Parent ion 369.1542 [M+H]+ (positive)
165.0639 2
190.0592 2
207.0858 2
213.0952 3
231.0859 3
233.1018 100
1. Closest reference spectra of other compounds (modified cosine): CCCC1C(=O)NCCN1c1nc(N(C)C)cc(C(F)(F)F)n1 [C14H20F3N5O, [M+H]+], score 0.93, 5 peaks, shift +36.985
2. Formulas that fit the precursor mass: C11H24N6O6S (-2.4 ppm), C17H19F3N4O2 (+2.5 ppm), C15H30ClN2O2PS (+4.1 ppm), C10H16F4N10O (+6.7 ppm), C16H27ClF2N2OS (-8.5 ppm); 88 CHNOPSFCl formulas within 10 ppm
3. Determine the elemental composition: C17H19F3N4O2
4. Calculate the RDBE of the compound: 9
5. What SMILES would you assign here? CN(C)c1cc(C(F)(F)F)nc(N2CCOc3cc(OC)ccc3C2)n1
6. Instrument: Bruker timsTOF Pro 2
7. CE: 40 eV
8. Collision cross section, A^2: 180.3
